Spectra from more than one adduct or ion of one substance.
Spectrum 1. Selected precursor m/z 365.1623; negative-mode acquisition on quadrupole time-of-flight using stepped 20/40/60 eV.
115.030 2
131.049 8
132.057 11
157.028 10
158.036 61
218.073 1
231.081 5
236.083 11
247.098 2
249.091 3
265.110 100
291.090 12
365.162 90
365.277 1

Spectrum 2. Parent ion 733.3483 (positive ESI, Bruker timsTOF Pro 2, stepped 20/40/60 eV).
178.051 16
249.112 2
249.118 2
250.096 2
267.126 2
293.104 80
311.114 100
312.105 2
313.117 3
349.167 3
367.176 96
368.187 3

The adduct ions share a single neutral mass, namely 366.1696 from 365.1623 as [M-H]-, 366.1705 from 733.3483 as [2M+H]+.
{"formula": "C20H22N4O3", "fragments": "from the [M-H]- precursor, 291.090 C16H11N4O2-; 265.110 C15H13N4O-; 236.083 C14H10N3O-; 158.036 C8H4N3O-; 132.057 C7H6N3-", "smiles": "CC(C)(C)OC(=O)NCc1ccc(C(=O)Nc2cccc3cn[nH]c23)cc1"}
